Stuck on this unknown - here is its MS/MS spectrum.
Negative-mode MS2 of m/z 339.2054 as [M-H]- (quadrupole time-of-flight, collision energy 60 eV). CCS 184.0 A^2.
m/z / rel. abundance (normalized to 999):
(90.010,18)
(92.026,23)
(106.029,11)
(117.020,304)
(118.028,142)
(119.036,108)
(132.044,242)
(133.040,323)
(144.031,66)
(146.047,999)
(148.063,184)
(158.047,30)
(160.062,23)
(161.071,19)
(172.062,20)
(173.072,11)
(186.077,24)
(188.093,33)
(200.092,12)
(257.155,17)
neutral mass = 340.2124
precursor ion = C17H23N8-
fragments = 148.063 C6H6N5-; 146.047 C6H4N5-; 144.031 C6H2N5-; 133.040 C5H3N5-; 132.044 C6H4N4-; 119.036 C5H3N4-; 118.028 C5H2N4-; 117.020 C5HN4-
formula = C17H24N8
rdbe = 10
groups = tertiary amine, aniline nitrogen, piperidine, imidazole, pyrazole, pyrimidine
smiles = CN(CC1CCCN(C)C1c1ccnn1C)c1ncnc2nc[nH]c12
